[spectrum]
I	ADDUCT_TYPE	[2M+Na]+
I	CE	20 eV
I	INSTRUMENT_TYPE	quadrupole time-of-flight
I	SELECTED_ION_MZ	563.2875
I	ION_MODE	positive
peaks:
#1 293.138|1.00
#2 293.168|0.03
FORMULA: C15H18N4O
